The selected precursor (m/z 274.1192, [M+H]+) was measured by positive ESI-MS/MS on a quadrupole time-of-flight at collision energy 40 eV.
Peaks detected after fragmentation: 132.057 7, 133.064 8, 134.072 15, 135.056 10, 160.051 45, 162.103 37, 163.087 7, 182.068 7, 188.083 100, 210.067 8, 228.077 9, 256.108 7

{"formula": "C14H15N3O3", "smiles": "CCn1cc2ccc(NC(=O)C3(C(=O)O)CC3)cc2n1"}
